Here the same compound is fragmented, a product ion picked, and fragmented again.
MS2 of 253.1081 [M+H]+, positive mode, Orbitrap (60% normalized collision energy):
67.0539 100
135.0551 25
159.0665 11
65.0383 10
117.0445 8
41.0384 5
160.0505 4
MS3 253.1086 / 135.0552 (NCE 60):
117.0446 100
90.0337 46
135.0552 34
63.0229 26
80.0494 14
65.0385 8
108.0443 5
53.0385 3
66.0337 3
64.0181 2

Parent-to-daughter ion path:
C14H13N4O+, minus C7H6N2 gives C7H7N2O+
Top-ranked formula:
C14H12N4O
Structure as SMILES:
C1=CCC(c2nc(-c3nccc4[nH]ccc34)no2)C1
